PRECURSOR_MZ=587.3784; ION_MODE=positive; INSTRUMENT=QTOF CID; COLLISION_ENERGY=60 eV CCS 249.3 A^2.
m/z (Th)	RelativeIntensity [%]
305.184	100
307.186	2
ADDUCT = [2M+Na]+
NEUTRAL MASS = 282.1943
FORMULA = C15H26N2O3
FRAGMENTS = 305.184 C15H26N2NaO3+
